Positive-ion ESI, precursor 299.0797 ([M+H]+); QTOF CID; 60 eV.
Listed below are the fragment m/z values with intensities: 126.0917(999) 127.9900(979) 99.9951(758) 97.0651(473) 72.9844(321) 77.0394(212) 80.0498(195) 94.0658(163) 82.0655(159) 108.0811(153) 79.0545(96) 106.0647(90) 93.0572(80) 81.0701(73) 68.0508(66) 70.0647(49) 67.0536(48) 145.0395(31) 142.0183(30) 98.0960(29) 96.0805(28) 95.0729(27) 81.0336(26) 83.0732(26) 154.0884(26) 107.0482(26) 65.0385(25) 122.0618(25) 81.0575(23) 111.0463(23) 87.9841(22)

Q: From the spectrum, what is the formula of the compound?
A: C13H15ClN2O4
Q: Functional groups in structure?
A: carboxylic acid; amide; pyrrolidine; aryl chloride
Q: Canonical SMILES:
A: O=C(c1cc(Cl)c[nH]1)N1CC2COCCC2(C(=O)O)C1
